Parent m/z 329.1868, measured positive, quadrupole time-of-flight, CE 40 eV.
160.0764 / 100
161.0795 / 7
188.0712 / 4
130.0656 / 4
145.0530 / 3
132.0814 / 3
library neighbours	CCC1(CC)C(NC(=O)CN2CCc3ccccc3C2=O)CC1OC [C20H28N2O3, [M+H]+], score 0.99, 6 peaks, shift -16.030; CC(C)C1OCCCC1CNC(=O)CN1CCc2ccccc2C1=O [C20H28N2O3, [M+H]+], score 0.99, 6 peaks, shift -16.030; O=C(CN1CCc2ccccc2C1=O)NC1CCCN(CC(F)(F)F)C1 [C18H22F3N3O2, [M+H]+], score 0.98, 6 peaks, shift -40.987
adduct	[M+H]+
neutral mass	328.1787
formula	C19H24N2O3
smiles	O=C(CN1CCc2ccccc2C1=O)N1CCC2(CCCOC2)C1
